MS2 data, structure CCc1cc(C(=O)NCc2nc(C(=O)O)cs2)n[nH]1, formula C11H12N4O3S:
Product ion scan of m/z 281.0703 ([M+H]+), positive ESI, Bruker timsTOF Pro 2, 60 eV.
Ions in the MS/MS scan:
# s, >30%
123.056 [C6H7N2O+]
# m, 5-30%
67.029 [C3H3N2+] 108.032 [C5H4N2O+]
# w, <5%
80.037 [C4H4N2+] 111.986 [C4H2NOS+]
Ion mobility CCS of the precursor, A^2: 163.2
